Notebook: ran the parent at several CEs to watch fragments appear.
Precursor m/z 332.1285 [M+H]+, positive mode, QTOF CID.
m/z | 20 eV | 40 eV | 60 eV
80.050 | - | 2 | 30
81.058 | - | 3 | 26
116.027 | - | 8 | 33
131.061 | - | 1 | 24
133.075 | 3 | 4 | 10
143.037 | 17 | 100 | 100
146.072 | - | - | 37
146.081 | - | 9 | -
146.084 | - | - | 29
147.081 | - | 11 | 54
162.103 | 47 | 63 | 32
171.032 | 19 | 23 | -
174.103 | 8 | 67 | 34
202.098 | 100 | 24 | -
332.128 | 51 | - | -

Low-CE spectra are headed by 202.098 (C11H12N3O+); high-CE spectra are headed by 143.037 (C6H8ClN2+).
Q: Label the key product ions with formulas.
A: 202.098 C11H12N3O+, 174.103 C10H12N3+, 171.032 C7H8ClN2O+, 162.103 C9H12N3+, 146.072 C8H8N3+, 143.037 C6H8ClN2+, 133.075 C8H9N2+, 131.061 C8H7N2+
Q: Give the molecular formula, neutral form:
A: C16H18ClN5O
Q: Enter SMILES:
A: Cc1nn(CC(=O)N(C)c2nc3ccccc3n2C)c(C)c1Cl
